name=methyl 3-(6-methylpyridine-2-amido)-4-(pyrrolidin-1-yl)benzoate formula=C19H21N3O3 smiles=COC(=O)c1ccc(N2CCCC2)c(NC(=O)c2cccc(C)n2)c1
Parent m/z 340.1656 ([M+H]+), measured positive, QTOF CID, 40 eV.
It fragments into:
92.0506[1000] C6H6N+
106.0660[386] C7H8N+
122.0610[861] C7H8NO+
215.0827[467] C12H11N2O2+
219.1135[534] C12H15N2O2+
229.0979[276] C13H13N2O2+
262.1342[213] C17H16N3+
280.1091[182] C16H14N3O2+
290.1300[400] C18H16N3O+
294.1249[560] C17H16N3O2+
308.1406[405] C18H18N3O2+
322.1562[547] C19H20N3O2+
